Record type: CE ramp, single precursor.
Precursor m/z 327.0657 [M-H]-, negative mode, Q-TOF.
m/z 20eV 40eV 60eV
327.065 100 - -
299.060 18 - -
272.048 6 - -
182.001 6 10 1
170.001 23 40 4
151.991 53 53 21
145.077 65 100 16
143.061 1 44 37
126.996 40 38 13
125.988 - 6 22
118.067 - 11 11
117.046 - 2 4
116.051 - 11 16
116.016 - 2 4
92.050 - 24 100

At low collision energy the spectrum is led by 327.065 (C16H12ClN4O2-); at high energy, 92.050 (C6H6N-) takes over.
FRAGMENTS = 182.001 C8H5ClNO2-; 170.001 C7H5ClNO2-; 151.991 C7H3ClNO-; 143.061 C9H7N2-; 126.996 C6H4ClO-; 92.050 C6H6N-
FORMULA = C16H13ClN4O2
SMILES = O=C(NCc1cn(-c2ccccc2)nn1)c1ccc(O)c(Cl)c1
